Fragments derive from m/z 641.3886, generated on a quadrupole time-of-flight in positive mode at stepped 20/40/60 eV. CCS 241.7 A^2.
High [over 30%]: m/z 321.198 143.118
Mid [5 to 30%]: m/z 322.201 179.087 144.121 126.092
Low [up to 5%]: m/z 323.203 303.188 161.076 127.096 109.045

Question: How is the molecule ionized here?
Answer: [2M+H]+
Question: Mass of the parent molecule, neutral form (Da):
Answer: 320.1900
Question: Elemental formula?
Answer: C18H25FN2O2
Question: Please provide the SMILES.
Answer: CC(CC(=O)NCC1CC(=O)NC(C)C1)Cc1cccc(F)c1
